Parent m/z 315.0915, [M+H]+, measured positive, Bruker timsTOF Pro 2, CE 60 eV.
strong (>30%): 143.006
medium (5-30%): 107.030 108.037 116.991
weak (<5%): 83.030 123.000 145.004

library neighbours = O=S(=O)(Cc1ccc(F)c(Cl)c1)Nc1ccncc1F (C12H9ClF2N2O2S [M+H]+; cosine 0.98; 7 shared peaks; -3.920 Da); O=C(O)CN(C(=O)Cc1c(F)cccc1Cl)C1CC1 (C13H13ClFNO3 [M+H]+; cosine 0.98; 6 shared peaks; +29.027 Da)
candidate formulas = C13H8F2N8 (+0.7 ppm), C14H16ClFN2O3 (+2.8 ppm), C13H21Cl2FO3 (-3.0 ppm), C12H13ClF2N6 (-5.1 ppm); 63 CHNOPSFCl formulas within 10 ppm
formula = C14H16ClFN2O3
smiles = CN(Cc1ccc(F)cc1Cl)C1CCN(CC(=O)O)C1=O
